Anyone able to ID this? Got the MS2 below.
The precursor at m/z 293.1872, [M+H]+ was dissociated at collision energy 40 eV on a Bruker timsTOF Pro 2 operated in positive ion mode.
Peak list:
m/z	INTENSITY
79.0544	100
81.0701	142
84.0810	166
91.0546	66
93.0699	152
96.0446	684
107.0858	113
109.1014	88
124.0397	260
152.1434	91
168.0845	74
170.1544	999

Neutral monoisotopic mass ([M+H]+): 293.1872 - 1.0073 = 292.1799 Da
Neutral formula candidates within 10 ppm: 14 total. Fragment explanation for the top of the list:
C9H24N8OS +1.9 ppm, 52%
C16H24N2O3 +4.2 ppm, 97%
C11H25ClN6O +7.1 ppm, 59%
C10H25N6O2P +7.7 ppm, 86%
C11H22F2N6O -8.2 ppm, 86%
The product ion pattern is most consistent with C16H24N2O3 (mass error +4.2 ppm, RDBE 6).
The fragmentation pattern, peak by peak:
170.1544 C10H20NO+, loss of C6H5NO2
152.1434 C10H18N+, loss of C6H7NO3
124.0397 C6H6NO2+, loss of C10H19NO
107.0858 C8H11+, loss of C8H14N2O3
96.0446 C5H6NO+, loss of C11H19NO2
93.0699 C7H9+, loss of C9H16N2O3
84.0810 C5H10N+, loss of C11H15NO3; tetrahydropyridinium (piperidine type)
81.0701 C6H9+, loss of C10H16N2O3
79.0544 C6H7+, loss of C10H18N2O3
For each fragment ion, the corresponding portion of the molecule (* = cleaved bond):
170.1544 *N1CCCC(C2CCOCC2)C1
124.0397 *C(=O)Cc1cc(C)on1
96.0446 *Cc1cc(C)on1
84.0810 *C1CCCN(*)C1
Taken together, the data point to 2-(5-methyl-1,2-oxazol-3-yl)-1-[3-(oxan-4-yl)piperidin-1-yl]ethan-1-one (C16H24N2O3; Cc1cc(CC(=O)N2CCCC(C3CCOCC3)C2)no1).
